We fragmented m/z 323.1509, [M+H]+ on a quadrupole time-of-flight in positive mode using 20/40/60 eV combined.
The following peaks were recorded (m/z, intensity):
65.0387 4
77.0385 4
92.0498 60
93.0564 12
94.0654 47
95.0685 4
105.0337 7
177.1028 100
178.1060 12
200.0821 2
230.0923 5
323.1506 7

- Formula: C18H18N4O2
- Can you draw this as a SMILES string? c1(-c2nc(C3COCCN3Cc3cccnc3)no2)ccccc1
